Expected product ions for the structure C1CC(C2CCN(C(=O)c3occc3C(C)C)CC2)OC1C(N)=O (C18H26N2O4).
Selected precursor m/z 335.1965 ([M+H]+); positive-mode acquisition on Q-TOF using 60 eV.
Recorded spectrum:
    65.0381=4
    69.0331=6
    77.0383=33
    79.0539=53
    81.0333=11
    81.0696=46
    91.0543=90
    93.0701=6
    94.0411=5
    95.0130=6
    95.0492=11
    107.0493=10
    109.0287=100
    109.0651=38
    119.0494=23
    137.0601=65
CCS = 173.9
